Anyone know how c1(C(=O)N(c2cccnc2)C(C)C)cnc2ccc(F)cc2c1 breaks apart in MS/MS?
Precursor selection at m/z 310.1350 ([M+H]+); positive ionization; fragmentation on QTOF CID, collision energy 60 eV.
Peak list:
(101.0389 20)  (120.0370 12)  (121.0401 23)  (126.0340 15)  (128.0500 11)  (146.0406 100)  (147.0482 75)  (148.0561 65)
CCS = 173.1
